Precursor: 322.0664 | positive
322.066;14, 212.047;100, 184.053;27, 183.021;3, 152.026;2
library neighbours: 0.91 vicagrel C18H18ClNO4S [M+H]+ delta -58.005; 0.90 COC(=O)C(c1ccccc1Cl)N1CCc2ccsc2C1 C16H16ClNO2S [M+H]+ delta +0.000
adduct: [M+H]+
neutral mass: 321.0590
formula: C16H16ClNO2S
precursor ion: C16H17ClNO2S+
class: Organic acids and derivatives > Carboxylic acids and derivatives > Amino acids, peptides, and analogues
groups: ester; methoxy; tertiary amine; benzene ring; thiophene; aryl chloride
name: clopidogrel
smiles: COC(=O)C(c1ccccc1Cl)N1CCc2sccc2C1
instrument: Orbitrap ID-X
collision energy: NCE 20
